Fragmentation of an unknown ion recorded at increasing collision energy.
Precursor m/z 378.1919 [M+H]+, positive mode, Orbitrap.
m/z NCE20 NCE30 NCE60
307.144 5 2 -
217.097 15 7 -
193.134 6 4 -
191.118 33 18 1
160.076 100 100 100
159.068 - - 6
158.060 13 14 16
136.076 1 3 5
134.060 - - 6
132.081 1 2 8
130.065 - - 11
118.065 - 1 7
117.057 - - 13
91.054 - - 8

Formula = C21H23N5O2
Smiles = COc1cccc(N2CCN(C(=O)c3cn(-c4ccc(C)cc4)nn3)CC2)c1
